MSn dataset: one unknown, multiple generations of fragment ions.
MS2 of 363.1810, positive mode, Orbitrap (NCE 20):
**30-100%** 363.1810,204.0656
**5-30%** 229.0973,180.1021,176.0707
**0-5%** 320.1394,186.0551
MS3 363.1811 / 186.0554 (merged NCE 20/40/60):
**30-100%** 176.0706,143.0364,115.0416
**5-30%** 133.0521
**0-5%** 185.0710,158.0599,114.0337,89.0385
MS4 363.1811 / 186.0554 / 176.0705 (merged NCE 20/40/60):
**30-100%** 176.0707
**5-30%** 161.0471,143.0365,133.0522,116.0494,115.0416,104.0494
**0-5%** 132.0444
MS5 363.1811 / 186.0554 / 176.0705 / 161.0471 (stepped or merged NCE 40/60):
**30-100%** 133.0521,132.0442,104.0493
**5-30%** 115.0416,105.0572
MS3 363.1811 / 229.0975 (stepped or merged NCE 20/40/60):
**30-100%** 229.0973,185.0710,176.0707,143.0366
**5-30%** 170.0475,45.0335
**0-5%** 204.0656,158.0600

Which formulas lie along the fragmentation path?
C21H23N4O2+, minus C10H15N3 gives C11H8NO2+
C21H23N4O2+, minus C8H10N2 gives C13H13N2O2+
adduct	[M+H]+
formula	C21H22N4O2
smiles	COc1nc(C(=O)N2CCN(c3cnccc3C)CC2)cc2ccccc12
